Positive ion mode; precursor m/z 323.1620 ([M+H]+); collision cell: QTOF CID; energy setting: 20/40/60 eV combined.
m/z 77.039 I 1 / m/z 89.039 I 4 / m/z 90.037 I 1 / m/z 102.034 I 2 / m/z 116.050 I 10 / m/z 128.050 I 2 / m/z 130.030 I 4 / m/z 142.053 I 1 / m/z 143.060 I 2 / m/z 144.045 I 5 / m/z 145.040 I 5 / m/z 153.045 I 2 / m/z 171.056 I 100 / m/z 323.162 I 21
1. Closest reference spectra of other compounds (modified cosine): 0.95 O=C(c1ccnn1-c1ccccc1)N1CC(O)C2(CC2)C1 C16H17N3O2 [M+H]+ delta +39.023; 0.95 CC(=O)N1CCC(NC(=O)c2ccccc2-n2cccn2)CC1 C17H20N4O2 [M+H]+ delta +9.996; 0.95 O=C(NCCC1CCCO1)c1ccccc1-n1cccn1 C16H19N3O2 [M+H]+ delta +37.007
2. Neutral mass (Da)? 322.1542
3. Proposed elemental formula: C17H18N6O
4. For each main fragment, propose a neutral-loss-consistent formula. 171.056 C10H7N2O+; 144.045 C9H6NO+; 130.030 C8H4NO+; 116.050 C8H6N+; 89.039 C7H5+
5. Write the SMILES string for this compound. CCc1nnc2n1CCN(C(=O)c1ccccc1-n1cccn1)C2
